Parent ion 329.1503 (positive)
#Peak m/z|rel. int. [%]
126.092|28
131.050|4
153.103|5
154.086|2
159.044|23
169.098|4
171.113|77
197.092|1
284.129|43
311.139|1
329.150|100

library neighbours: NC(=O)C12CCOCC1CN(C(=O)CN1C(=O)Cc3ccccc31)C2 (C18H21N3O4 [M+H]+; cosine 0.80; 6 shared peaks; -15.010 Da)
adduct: [M+H]+
neutral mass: 328.1423
formula: C18H20N2O4
fragments: 284.129 C17H18NO3+; 171.113 C8H15N2O2+; 169.098 C8H13N2O2+; 159.044 C10H7O2+; 153.103 C8H13N2O+; 131.050 C9H7O+; 126.092 C7H12NO+
neutral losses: CH3NO (formamide (or NH3 + CO)) to 284.129
smiles: C12COCCC1(C(N)=O)CN(C(=O)Cc1cc3ccccc3o1)C2
name: (3aR,7aR)-2-[2-(1-benzofuran-2-yl)acetyl]-octahydropyrano[3,4-c]pyrrole-7a-carboxamide
instrument: Bruker timsTOF Pro 2
collision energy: 20 eV
ccs: 179.8
